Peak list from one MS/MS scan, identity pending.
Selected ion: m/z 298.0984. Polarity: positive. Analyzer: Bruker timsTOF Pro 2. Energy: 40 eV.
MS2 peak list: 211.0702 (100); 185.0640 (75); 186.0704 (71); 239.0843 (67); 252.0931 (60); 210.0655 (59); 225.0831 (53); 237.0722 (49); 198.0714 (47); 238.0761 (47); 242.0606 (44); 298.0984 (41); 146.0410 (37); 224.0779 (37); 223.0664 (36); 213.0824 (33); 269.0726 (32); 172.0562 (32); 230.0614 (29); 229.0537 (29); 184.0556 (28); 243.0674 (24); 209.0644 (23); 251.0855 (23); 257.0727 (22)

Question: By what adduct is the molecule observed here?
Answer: [M+H]+
Question: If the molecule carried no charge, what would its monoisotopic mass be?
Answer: 297.0914
Question: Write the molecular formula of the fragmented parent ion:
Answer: C16H13FN3O2+
Question: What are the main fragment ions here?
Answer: 252.0931 C15H11FN3+, 238.0761 C14H9FN3+, 223.0664 C14H8FN2+, 172.0562 C11H7FN+, 146.0410 C9H5FN+
Question: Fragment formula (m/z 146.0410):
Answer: C9H5FN+
Question: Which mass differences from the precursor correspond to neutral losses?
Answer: CH2O2 (formic acid (or H2O + CO)) to 252.0931
Question: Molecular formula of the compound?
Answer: C16H12FN3O2
Question: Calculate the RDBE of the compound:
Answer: 12
Question: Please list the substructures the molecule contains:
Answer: carboxylic acid; benzene ring; pyridine; pyrazole; aryl fluoride
Question: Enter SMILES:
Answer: Cn1nccc1C=Cc1cc(C(=O)O)c2ccc(F)cc2n1
Question: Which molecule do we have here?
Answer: 7-fluoro-2-[2-(1-methyl-1H-pyrazol-5-yl)ethenyl]quinoline-4-carboxylic acid
